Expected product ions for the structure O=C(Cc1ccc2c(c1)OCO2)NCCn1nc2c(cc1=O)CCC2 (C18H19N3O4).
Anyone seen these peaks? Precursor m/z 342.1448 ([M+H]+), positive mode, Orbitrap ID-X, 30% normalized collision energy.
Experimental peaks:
135.0440 (75, C8H7O2+), 137.0708 (21, C7H9N2O+), 163.0864 (953, C9H11N2O+), 180.1130 (312, C9H14N3O+), 206.0810 (999, C11H12NO3+), 342.1443 (74, C18H20N3O4+)
